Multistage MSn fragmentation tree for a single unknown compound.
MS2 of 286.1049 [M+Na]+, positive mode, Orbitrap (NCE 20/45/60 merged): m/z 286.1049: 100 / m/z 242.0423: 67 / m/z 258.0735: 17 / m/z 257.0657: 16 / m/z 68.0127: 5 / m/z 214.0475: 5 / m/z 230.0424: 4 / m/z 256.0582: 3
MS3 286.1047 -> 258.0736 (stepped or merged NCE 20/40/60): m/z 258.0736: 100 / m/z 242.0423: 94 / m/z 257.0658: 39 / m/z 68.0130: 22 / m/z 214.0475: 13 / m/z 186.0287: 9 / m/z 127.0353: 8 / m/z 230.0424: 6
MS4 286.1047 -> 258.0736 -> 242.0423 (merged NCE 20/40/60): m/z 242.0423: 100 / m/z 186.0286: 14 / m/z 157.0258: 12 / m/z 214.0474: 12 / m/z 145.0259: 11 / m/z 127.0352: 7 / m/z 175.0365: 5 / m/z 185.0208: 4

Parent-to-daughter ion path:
C14H17NNaO4+ -(C2H4)-> C12H13NNaO4+ -(CH4)-> C11H9NNaO4+
1. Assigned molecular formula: C14H17NO4
2. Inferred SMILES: CC(C)(C)OC(=O)N1Cc2ccccc2C1C(=O)O
